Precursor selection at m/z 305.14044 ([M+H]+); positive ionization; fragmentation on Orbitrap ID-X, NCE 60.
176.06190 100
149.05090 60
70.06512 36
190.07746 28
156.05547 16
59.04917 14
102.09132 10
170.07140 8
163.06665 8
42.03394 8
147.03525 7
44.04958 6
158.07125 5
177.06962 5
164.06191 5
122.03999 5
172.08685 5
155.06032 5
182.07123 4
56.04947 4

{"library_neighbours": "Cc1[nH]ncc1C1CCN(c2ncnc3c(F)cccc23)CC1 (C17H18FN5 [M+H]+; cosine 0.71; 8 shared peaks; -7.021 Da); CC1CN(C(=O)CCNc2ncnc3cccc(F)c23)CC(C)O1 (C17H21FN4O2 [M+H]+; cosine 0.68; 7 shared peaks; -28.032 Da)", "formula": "C15H17FN4O2", "precursor_ion": "C15H18FN4O2+", "smiles": "c1(N2CCN(CCOC)C(=O)C2)ncnc2cccc(F)c12"}
